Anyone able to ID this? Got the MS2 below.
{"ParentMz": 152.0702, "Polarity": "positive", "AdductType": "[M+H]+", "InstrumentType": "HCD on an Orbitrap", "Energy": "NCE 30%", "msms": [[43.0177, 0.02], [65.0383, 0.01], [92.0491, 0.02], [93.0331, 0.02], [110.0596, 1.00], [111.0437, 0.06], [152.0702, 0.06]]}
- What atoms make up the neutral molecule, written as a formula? C8H9NO2
- Molecular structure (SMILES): O=C(C)Nc1cccc(O)c1
- Title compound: 3-Acetamidophenol
- Which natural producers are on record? Nicotiana tabacum
